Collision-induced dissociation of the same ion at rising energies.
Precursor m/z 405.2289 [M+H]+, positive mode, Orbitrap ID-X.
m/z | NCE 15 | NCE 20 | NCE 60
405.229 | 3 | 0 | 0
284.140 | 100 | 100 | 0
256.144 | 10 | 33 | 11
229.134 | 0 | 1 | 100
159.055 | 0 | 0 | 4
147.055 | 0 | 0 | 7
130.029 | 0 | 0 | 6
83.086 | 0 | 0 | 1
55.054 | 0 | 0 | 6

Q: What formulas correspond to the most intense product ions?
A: 284.140 C16H18N3O2+, 256.144 C15H18N3O+
Q: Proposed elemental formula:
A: C24H28N4O2
Q: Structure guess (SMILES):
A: Cc1ccc(NC(=O)Cn2nc(N3CCCCCC3)c3ccccc3c2=O)c(C)c1
Q: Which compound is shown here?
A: 2-[4-(AZEPAN-1-YL)-1-OXO-1,2-DIHYDROPHTHALAZIN-2-YL]-N-(2,4-DIMETHYLPHENYL)ACETAMIDE
